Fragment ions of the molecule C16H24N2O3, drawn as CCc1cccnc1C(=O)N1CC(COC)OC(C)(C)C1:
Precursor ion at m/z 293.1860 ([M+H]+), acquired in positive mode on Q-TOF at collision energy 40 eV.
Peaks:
106.0657	999	C7H8N+
84.0814	70	C5H10N+
78.0344	58	C5H4N+
134.0605	48	C8H8NO+
79.0549	39	C6H7+
77.0392	29	C6H5+
110.0969	24	C7H12N+
71.0499	21	C4H7O+
